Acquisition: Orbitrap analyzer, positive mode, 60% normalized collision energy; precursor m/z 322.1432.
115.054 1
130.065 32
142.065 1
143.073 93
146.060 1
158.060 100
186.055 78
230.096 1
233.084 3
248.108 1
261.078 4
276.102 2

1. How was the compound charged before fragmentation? [M+H]+
2. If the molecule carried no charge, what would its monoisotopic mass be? 321.1365
3. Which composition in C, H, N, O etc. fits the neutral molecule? C20H19NO3
4. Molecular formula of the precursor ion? C20H20NO3+
5. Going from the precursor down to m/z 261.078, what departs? C3H9O
6. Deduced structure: CCOC(=O)c1cc2ccccc2nc1COc1ccccc1C
